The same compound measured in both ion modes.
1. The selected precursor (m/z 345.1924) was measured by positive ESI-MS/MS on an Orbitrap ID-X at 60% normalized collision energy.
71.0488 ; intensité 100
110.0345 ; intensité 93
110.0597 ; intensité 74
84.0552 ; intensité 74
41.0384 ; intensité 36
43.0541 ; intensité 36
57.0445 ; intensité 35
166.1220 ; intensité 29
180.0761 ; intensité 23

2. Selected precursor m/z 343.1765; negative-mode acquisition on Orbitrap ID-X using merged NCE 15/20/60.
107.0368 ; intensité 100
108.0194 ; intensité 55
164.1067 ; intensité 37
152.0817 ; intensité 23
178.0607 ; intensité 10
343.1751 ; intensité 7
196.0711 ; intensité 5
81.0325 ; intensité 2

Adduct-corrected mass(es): 344.1851 from 345.1924 as [M+H]+; 344.1838 from 343.1765 as [M-H]-.
- Which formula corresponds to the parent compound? C18H24N4O3
- What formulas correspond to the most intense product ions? from the [M-H]- precursor, 178.0607 C8H8N3O2-, 152.0817 C7H10N3O-, 108.0194 C4H2N3O-
- Enter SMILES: CCCCOc1ccc(NC(=O)Nc2cnn(C3CCOC3)c2)cc1
